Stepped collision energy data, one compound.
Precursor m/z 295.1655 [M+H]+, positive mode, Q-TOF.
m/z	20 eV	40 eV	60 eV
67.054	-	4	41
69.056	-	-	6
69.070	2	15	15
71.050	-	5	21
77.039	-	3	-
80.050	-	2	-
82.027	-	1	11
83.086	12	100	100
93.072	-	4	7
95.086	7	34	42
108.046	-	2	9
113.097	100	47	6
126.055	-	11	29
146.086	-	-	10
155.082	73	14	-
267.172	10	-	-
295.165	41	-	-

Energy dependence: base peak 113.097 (C7H13O+) at low CE -> 83.086 (C6H11+) at high CE.
fragments	155.082 C7H11N2O2+; 126.055 C6H8NO2+; 113.097 C7H13O+; 95.086 C7H11+; 83.086 C6H11+; 71.050 C4H7O+; 69.070 C5H9+; 67.054 C5H7+
formula	C15H22N2O4
smiles	CC(C)C1CCOC1C(=O)N1CC(c2cc(CO)on2)C1
name	(3-{1-[(2R,3R)-3-(propan-2-yl)oxolane-2-carbonyl]azetidin-3-yl}-1,2-oxazol-5-yl)methanol
